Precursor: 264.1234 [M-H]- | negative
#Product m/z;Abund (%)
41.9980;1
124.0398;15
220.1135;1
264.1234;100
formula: C14H19NO4
smiles: Cc1occc1C(=O)NC1CCCCCC1C(=O)O
instrument: Orbitrap ID-X
collision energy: NCE 20
